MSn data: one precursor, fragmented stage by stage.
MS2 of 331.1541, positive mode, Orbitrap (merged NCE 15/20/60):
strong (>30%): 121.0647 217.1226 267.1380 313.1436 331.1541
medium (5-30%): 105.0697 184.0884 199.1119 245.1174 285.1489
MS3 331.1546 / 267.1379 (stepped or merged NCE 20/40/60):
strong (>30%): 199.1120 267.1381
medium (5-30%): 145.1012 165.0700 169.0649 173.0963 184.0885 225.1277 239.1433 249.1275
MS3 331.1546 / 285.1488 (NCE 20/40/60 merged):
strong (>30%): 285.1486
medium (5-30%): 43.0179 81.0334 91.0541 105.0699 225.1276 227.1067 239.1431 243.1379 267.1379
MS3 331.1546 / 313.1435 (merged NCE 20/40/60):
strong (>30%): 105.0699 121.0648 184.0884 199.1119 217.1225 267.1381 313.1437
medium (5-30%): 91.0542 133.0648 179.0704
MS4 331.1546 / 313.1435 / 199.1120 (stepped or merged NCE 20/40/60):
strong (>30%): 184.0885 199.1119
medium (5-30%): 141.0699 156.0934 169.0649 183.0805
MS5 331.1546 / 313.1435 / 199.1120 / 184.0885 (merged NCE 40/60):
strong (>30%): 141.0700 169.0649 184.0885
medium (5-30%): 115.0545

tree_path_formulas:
C19H23O5+, minus CH4O3 gives C18H19O2+
C19H23O5+, minus CH2O2 gives C18H21O3+
C19H23O5+, minus H2O gives C19H21O4+, minus C5H6O3 gives C14H15O+, minus CH3 gives C13H12O+
ADDUCT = [M+H]+
FORMULA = C19H22O5
NP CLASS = Terpenoids > Diterpenoids
NAME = 5'-(furan-3-yl)-4a-hydroxy-4,7-dimethylspiro[5,6,7,8a-tetrahydro-1H-naphthalene-8,3'-oxolane]-2,2'-dione
SMILES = CC1=CC(=O)CC2C1(O)CCC(C)C21CC(c2ccoc2)OC1=O
REPORTED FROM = Croton schiedeanus
